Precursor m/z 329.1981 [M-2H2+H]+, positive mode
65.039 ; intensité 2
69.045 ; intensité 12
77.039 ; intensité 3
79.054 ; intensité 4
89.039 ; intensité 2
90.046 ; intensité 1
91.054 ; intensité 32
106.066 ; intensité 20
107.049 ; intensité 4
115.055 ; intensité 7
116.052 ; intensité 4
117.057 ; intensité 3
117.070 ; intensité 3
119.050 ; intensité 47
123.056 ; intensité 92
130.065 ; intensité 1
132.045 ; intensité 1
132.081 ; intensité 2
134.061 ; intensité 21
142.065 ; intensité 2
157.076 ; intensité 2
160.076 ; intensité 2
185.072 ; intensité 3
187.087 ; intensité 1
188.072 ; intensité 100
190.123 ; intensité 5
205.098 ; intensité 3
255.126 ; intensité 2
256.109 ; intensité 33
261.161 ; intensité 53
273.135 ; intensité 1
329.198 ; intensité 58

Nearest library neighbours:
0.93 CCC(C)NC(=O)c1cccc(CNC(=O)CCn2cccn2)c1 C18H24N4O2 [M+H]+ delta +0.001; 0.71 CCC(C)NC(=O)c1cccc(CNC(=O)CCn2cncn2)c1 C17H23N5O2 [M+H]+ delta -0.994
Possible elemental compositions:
C11H28N10S (+0.6 ppm), C15H29FN4O3 (-0.7 ppm), C16H33N2O3P (-2.3 ppm), C18H28N4O2 (+2.7 ppm), C17H33ClN2O2 (-2.8 ppm); 14 CHNOPSFCl formulas within 10 ppm
Molecular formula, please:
C18H28N4O2
Which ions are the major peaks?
256.109 C14H14N3O2+, 188.072 C11H10NO2+, 134.061 C8H8NO+, 123.056 C6H7N2O+, 119.050 C8H7O+
Q: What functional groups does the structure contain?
amide; tertiary amine; pyridine; pyrrolidine
Proposed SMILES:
CCN(CC(=O)N1CCC(Oc2cccnc2N(C)C)C1)C1CC1
Instrument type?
Bruker timsTOF Pro 2
Which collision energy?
20/40/60 eV combined
Collision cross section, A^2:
179.0
